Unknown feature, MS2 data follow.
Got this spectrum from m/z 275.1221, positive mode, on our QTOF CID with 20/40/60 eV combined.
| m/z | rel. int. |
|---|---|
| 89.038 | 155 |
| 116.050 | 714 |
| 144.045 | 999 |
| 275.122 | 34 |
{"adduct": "[M+H]+", "formula": "C15H18N2OS", "smiles": "CC1(C)CN(C(=O)c2cccc3[nH]ccc23)CCS1"}
